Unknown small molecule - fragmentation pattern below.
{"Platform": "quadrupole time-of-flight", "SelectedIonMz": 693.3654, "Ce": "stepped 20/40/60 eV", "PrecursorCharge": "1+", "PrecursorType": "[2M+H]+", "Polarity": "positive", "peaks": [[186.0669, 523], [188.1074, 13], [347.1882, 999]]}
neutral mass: 346.1794
precursor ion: C42H45N8O2+
fragments: 347.1882 C21H23N4O+, 186.0669 C10H8N3O+
formula: C21H22N4O
smiles: Cc1cc(C)c2c(c1)CCN(C(=O)c1cnn(-c3ccccn3)c1C)C2
